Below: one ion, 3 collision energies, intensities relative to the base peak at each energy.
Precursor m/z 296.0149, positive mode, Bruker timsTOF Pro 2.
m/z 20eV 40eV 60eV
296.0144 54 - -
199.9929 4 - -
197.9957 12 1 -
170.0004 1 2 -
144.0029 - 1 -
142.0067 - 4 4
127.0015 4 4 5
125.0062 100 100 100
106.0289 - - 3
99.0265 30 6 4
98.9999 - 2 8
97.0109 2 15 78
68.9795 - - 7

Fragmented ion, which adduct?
[M+H]+
Fragment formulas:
197.9957 C8H5ClNO3+; 125.0062 C6H5OS+; 99.0265 C5H7S+; 97.0109 C5H5S+
Molecular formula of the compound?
C13H10ClNO3S
Best-matching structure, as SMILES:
Cc1cscc1C(=O)Nc1ccc(C(=O)O)c(Cl)c1
